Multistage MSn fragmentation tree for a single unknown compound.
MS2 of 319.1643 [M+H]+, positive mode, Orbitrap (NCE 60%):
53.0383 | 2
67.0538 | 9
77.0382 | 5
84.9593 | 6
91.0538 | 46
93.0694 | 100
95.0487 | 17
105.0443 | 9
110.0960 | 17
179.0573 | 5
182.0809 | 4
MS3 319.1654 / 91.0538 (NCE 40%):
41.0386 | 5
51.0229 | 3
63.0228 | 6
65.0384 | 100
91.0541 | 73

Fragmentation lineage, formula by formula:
C17H23N2O4+, minus C10H16N2O4 gives C7H7+
Formula: C17H22N2O4
Smiles: COc1cc(NC(=O)N2C3C=CCC2CC3)cc(OC)c1OC
